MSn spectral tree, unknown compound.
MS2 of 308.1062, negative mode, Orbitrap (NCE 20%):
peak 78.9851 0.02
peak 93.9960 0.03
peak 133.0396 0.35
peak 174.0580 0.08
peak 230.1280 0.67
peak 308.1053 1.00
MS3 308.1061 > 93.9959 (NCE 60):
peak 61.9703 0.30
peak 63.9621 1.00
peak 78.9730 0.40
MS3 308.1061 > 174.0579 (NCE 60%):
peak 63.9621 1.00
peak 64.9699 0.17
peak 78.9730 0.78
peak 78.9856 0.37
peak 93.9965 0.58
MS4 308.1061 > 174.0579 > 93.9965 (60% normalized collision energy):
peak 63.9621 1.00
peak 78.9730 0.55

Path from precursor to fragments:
C14H18N3O3S- -(C13H14N2O)-> CH4NO2S-
Adduct: [M-H]-
Formula: C14H19N3O3S
Smiles: CS(=O)(=O)N1CCC(CNc2nc3ccccc3o2)CC1
